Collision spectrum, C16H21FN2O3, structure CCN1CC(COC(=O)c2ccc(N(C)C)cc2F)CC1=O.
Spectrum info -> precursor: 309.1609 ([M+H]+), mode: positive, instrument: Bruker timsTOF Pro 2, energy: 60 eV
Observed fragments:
77.0395=18; 91.0552=18; 95.0301=15 "C6H4F+"; 96.0369=12 "C6H5F+"; 97.0458=54 "C6H6F+"; 109.0457=43 "C7H6F+"; 110.0510=32; 111.0611=6 "C7H8F+"; 117.0579=10 "C8H7N+"; 118.0657=14 "C8H8N+"; 122.0410=23 "C7H5FN+"; 123.0486=69 "C7H6FN+"; 136.0564=7 "C8H7FN+"; 137.0640=7 "C8H8FN+"; 138.0718=35 "C8H9FN+"; 166.0673=100 "C9H9FNO+"
